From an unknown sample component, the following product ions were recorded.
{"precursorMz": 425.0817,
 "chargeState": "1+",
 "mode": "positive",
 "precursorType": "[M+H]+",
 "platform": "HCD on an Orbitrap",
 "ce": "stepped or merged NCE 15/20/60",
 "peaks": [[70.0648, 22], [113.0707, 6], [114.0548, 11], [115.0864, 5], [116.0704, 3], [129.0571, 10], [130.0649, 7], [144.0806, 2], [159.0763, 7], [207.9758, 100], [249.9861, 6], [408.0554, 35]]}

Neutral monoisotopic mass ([M+H]+): 425.0817 - 1.0073 = 424.0744 Da
Elemental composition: C17H21BrN4O4, -0.5 ppm, RDBE 9.
Fragment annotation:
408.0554 C17H19BrN3O4+, loss of ammonia (H3N)
207.9758 C9H7BrN+, loss of C8H15N3O4
159.0763 C6H11N2O3+, loss of C11H11BrN2O
130.0649 C9H8N+, loss of C8H14BrN3O4
129.0571 C9H7N+, loss of C8H15BrN3O4
114.0548 C5H8NO2+, loss of C12H14BrN3O2
70.0648 C4H8N+, loss of C13H14BrN3O4
The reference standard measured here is EiM08-12025, C17H21BrN4O4, C(CC(=O)NC(CCCNC(N)=O)C(=O)O)n1ccc2c(Br)cccc21.
Class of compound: Carboxylic acids and derivatives / Amino acids, peptides, and analogues
